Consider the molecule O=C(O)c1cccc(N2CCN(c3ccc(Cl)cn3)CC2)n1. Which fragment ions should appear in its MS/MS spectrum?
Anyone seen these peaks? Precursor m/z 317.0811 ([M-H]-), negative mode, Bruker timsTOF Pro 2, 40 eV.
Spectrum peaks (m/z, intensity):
**tall, 30-100%** 119.061, 153.022
**medium, 5-30%** 92.051, 93.047, 117.046, 127.007, 204.034
**short, 0-5%** 126.011
